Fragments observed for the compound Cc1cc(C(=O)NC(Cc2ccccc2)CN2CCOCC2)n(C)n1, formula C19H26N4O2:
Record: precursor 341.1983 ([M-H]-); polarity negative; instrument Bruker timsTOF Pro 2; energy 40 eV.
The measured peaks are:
95.062 100;
164.082 61;
91.056 48;
249.135 18;
144.048 8;
117.036 6;
341.204 5;
125.074 5
